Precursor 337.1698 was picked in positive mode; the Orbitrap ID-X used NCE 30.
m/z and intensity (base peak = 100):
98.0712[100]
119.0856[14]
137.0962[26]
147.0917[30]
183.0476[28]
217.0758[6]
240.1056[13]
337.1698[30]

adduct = [M+H]+
formula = C16H24N4O2S
smiles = Cc1cc(C)c(S(=O)(=O)NCC(C)n2nc(C)nc2C)c(C)c1
